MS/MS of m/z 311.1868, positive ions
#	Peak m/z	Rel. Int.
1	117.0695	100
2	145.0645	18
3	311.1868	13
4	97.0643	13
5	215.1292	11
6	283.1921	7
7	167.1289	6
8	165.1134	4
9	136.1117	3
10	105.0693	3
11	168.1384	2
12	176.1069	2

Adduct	[M+H]+
Formula	C18H22N4O
Neutral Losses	CO (carbon monoxide) to 283.1921
Groups	amide; benzene ring; piperidine
Smiles	Cc1nc(C2CCN(C(=O)C3(c4ccccc4)CC3)CC2)n[nH]1
Instrument	Orbitrap ID-X
Collision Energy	NCE 30
